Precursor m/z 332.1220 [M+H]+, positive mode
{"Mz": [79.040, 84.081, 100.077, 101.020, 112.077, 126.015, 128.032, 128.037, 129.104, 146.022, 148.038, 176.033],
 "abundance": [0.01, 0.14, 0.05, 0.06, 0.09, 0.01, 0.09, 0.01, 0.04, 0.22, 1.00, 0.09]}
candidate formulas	C16H20ClF2NO2 (-1.0 ppm), C14H16F3N3O3 (+1.0 ppm), C9H19F2N5O4S (+6.5 ppm); 59 CHNOPSFCl formulas within 10 ppm
formula	C14H16F3N3O3
fragments	176.033 C7H5F3NO+, 146.022 C6H3F3N+, 112.077 C6H10NO+, 100.077 C5H10NO+, 84.081 C5H10N+
smiles	NC(=O)C1CCCN(C(=O)Cn2cc(C(F)(F)F)ccc2=O)C1
instrument	Bruker timsTOF Pro 2
collision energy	60 eV
ccs	165.4
